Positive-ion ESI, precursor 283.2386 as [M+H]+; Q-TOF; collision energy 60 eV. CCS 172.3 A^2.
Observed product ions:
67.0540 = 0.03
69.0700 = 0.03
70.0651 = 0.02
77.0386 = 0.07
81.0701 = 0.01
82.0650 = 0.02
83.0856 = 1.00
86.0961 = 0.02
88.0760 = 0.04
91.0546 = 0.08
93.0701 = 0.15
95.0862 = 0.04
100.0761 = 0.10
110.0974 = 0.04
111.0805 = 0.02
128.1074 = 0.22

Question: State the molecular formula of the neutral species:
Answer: C16H30N2O2
Question: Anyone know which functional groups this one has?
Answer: amide; tertiary amine; morpholine
Question: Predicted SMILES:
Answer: CC(C)C(CNC(=O)C1CCCCC1)N1CCOCC1
Question: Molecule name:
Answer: N-[3-methyl-2-(morpholin-4-yl)butyl]cyclohexanecarboxamide
